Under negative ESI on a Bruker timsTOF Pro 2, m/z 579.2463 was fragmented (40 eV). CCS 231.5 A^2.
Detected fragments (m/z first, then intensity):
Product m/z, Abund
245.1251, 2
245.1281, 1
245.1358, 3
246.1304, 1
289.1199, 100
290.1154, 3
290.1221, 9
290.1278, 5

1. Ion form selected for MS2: [2M-H]-
2. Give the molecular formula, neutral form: C15H18N2O4
3. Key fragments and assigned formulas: 289.1199 C15H17N2O4-
4. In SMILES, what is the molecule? COc1ccnc(C(=O)N2CCC3(CC2)CC3C(=O)O)c1
